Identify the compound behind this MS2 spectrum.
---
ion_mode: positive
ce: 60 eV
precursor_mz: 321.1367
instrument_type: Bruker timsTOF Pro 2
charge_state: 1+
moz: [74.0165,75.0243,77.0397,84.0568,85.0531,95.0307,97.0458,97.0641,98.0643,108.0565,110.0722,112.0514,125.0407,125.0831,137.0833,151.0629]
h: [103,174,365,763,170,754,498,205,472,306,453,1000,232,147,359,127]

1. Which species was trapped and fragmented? [M+H]+
2. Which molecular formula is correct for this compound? C15H17FN4O3
3. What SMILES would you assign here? Cn1cnnc1C1CN(C(=O)COc2ccccc2F)CCO1
